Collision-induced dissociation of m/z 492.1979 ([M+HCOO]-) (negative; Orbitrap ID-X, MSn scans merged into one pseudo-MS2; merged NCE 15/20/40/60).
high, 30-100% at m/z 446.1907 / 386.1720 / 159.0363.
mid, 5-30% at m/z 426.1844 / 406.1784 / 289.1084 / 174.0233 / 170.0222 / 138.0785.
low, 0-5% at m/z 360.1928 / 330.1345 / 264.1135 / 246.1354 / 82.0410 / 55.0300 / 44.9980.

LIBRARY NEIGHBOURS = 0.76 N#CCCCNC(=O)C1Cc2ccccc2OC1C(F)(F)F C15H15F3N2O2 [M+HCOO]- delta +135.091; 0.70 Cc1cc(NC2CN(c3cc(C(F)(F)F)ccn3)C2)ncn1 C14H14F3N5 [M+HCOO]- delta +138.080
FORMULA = C21H24F3N7O
NEUTRAL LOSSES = CH2O2 (formic acid from the adduct) to 446.1907
SMILES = CNc1nc(C)nc(NC2CCCC(C(=O)NCc3ccc(C#N)cc3C(F)(F)F)C2)n1
